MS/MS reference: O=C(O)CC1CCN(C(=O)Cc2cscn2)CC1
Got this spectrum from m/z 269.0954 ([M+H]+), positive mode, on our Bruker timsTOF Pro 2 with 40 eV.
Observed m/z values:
Dominant [over 30%]: 82.0658 98.0065 144.1024
Intermediate [5 to 30%]: 70.9957 83.0500 126.0918
Minor [up to 5%]: 98.0972
Collision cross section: 161.6
